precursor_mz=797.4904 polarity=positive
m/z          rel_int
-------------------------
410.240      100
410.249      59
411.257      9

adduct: [2M+Na]+
formula: C22H33N3O3
precursor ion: C44H66N6NaO6+
instrument: Bruker timsTOF Pro 2
collision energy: 40 eV
ccs: 287.7
